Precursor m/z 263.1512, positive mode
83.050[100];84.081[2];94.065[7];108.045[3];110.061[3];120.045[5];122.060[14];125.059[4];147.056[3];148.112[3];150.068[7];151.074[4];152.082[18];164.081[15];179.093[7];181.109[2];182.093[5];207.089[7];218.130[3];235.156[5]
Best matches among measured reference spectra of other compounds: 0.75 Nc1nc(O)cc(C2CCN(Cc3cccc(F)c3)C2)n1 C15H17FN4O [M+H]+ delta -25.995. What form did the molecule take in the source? [M+H]+. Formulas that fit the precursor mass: C10H19FN4O3 (-0.7 ppm), C11H23N2O3P (-2.7 ppm), C12H23ClN2O2 (-3.4 ppm), C13H18N4O2 (+3.6 ppm), C8H19ClN8 (+6.9 ppm); 9 CHNOPSFCl formulas within 10 ppm. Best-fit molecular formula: C13H18N4O2. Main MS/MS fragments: 164.081 C8H10N3O+; 152.082 C7H10N3O+; 83.050 C5H7O+. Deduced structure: CC1(C(=O)N2CCC(c3cc(O)nc(N)n3)C2)CC1. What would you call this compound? 2-amino-6-[1-(1-methylcyclopropanecarbonyl)pyrrolidin-3-yl]pyrimidin-4-ol. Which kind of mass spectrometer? Bruker timsTOF Pro 2. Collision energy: 40 eV. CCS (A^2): 156.2.
